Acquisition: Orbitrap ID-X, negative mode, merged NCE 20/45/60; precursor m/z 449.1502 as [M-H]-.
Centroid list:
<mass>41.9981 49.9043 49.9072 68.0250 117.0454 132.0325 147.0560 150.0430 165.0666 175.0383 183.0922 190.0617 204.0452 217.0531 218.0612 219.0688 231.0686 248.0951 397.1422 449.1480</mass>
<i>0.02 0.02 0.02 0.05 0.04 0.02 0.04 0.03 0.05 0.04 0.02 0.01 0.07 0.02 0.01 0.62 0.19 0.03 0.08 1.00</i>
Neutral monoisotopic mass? 450.1571
Formula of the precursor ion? C23H22ClN6O2-
Which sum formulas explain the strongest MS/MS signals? 397.1422 C22H17N6O2-, 231.0686 C13H12ClN2-, 219.0688 C12H12ClN2-
Motif-indicating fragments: 41.9981 = cyanate
What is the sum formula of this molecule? C23H23ClN6O2
Compound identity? Nemorexant
Any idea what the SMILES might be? COc1ccc(-n2nccn2)c(C(=O)N2CCCC2(C)c2nc3c(C)c(Cl)ccc3[nH]2)c1
